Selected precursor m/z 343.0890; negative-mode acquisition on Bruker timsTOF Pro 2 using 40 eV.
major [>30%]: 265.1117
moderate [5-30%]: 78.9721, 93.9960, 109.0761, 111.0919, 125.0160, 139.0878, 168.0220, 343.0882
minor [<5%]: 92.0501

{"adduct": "[M-H]-", "neutral_mass": "344.0961", "formula": "C15H21ClN2O3S", "rdbe": "6", "smiles": "c1c(C)cc(Cl)cc1C(=O)NCC1CCCC1NS(C)(=O)=O"}
